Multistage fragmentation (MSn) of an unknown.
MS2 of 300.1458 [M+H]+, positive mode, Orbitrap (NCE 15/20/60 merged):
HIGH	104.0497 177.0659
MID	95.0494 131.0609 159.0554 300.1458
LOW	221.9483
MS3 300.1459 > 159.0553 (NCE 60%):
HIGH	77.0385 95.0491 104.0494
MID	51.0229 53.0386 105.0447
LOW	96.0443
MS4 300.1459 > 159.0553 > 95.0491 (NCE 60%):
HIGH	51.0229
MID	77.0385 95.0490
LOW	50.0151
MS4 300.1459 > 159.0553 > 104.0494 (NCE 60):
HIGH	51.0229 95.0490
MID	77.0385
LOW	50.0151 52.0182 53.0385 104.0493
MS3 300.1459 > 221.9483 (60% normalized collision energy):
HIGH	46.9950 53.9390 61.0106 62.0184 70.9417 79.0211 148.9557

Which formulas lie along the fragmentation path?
C15H18N5O2+ -(C6H11N3O)-> C9H7N2O+ -(C2HNO)-> C7H6N+
{"formula": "C15H17N5O2", "smiles": "CCc1noc(CN(C)C(=O)c2cc(C)cc3cn[nH]c23)n1"}
